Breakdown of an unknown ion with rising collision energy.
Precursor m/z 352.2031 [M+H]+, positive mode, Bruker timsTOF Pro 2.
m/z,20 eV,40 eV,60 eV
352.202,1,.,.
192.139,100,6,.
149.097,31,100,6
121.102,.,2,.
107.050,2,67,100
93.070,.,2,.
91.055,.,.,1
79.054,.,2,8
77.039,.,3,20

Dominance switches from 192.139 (C12H18NO+) to 107.050 (C7H7O+) across the collision energy range.
Assign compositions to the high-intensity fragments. 192.139 C12H18NO+, 149.097 C10H13O+, 107.050 C7H7O+, 77.039 C6H5+. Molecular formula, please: C21H25N3O2. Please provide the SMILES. Cc1ccc(-c2noc(CN(C)Cc3cccc(OC(C)C)c3)n2)cc1. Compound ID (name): methyl({[3-(4-methylphenyl)-1,2,4-oxadiazol-5-yl]methyl}){[3-(propan-2-yloxy)phenyl]methyl}amine.
